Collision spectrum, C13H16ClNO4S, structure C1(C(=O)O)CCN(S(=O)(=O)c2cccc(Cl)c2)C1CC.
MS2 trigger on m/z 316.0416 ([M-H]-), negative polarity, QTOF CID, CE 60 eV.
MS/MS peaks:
BEGIN PEAKS
111.000; 0.79 C6H4Cl-
126.012; 0.45
174.962; 1.00 C6H4ClO2S-
275.970; 0.02
END PEAKS
CCS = 174.4
